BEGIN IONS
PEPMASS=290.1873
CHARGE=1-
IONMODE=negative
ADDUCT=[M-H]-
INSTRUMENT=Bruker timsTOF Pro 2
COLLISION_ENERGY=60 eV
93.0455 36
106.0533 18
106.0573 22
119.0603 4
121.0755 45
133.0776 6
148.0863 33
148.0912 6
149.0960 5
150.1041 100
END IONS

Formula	C16H25N3O2
Groups	amide; piperidine; imidazole
Smiles	[nH]1ccnc1C1CCN(C(=O)C2CCCOC2CC)CC1
